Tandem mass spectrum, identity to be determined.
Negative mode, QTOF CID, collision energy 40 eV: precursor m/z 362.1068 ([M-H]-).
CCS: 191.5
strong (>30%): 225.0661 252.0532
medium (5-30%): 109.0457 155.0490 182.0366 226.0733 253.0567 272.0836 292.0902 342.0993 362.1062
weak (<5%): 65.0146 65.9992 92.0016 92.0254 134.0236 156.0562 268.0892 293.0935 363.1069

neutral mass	363.1132
precursor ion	C19H13FN5O2-
fragments	342.0993 C19H12N5O2-; 252.0532 C12H6N5O2-; 109.0457 C7H6F-
neutral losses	FH (hydrogen fluoride) to 342.0993
formula	C19H14FN5O2
rdbe	15
groups	amide; benzene ring; pyrazole; pyrimidine; aryl fluoride
smiles	O=C(Cc1ccccc1F)Nc1ccc(-n2ncc3c(=O)[nH]cnc32)cc1
